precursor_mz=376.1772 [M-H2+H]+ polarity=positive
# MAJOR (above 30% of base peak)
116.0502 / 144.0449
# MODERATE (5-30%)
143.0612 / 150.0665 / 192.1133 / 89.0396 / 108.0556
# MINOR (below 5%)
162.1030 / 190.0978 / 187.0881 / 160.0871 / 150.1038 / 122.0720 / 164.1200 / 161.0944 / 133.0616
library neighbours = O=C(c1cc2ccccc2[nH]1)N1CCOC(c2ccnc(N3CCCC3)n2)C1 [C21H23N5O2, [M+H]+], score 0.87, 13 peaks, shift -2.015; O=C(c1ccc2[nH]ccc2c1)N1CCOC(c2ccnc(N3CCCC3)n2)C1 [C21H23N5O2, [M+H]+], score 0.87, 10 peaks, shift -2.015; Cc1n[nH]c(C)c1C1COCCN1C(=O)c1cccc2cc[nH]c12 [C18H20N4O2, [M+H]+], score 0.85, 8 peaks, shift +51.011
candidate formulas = C21H23N5O2 (+1.1 ppm), C19H28N3O3P (-3.3 ppm), C11H30ClFN7O2P (-4.1 ppm); 60 CHNOPSFCl formulas within 10 ppm
formula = C21H23N5O2
fragments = 192.1133 C10H14N3O+; 190.0978 C10H12N3O+; 162.1030 C9H12N3+; 150.0665 C7H8N3O+; 144.0449 C9H6NO+; 143.0612 C9H7N2+; 116.0502 C8H6N+; 108.0556 C5H6N3+
rdbe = 13
smiles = C1CCN(c2nccc(C3CN(C(=O)c4cccc5cc[nH]c45)CCO3)n2)C1
instrument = Bruker timsTOF Pro 2
collision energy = 60 eV
ccs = 178.1
